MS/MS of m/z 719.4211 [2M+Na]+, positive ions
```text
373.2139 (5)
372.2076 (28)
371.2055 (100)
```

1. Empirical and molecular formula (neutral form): C18H28N4O3
2. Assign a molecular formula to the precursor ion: C36H56N8NaO6+
3. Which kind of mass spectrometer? Bruker timsTOF Pro 2
4. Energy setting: 20/40/60 eV combined
5. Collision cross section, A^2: 271.5
